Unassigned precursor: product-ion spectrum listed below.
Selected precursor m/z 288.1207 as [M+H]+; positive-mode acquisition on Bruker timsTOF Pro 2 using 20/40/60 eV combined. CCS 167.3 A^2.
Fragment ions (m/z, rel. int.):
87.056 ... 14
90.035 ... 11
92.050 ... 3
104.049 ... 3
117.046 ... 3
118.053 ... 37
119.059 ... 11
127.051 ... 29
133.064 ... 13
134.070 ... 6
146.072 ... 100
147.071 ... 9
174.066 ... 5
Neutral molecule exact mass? 287.1131
Which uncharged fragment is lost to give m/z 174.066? C3H6N4O
Which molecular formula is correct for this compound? C12H13N7O2
Sum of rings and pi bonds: 10
What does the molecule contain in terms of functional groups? amide; aniline nitrogen; urea; benzene ring
Structural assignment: O=C(CNc1cccc(-n2cnnn2)c1)N1CCNC1=O
